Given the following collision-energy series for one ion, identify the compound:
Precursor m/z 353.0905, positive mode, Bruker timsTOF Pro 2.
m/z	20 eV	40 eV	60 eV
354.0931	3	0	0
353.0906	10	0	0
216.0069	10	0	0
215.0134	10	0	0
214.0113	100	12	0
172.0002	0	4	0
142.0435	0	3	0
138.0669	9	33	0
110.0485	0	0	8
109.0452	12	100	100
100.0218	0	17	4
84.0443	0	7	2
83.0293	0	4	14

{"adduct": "[M+H]+", "fragments": "109.0452 C7H6F+; 100.0218 C4H6NS+", "formula": "C15H17FN4OS2", "smiles": "C=CCNc1nnc(SCC(=O)N(C)Cc2ccc(F)cc2)s1"}
